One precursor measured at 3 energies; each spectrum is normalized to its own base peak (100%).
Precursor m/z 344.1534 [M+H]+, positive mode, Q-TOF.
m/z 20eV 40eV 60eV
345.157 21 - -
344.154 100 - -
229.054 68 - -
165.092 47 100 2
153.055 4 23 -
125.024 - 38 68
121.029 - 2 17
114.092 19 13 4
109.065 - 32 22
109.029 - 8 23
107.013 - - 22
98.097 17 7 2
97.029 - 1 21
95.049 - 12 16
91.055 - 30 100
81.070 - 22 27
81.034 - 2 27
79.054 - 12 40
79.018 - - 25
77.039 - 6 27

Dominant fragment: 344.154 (C16H26NO5S+) at low energy, 91.055 (C7H7+) at high energy.
- For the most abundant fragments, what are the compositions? 229.054 C10H13O4S+, 165.092 C10H13O2+, 114.092 C6H12NO+, 109.065 C7H9O+, 98.097 C6H12N+, 95.049 C6H7O+, 91.055 C7H7+, 81.070 C6H9+
- Which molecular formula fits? C16H25NO5S
- Deduced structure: CCOc1ccc(S(=O)(=O)N2CC(C)C(CO)C2)cc1OCC
